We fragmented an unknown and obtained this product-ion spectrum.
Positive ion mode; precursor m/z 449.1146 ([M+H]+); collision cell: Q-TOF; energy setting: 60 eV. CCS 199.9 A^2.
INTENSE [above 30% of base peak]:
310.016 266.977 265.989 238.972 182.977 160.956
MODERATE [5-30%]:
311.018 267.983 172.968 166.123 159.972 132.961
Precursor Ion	C21H23Cl2N4O3+
Formula	C21H22Cl2N4O3
Smiles	CC1(C)CN(C(=O)C2CC2)CCN1C(=O)c1ccc(Oc2cccc(Cl)c2Cl)nn1
Name	3-(4-cyclopropanecarbonyl-2,2-dimethylpiperazine-1-carbonyl)-6-(2,3-dichlorophenoxy)pyridazine
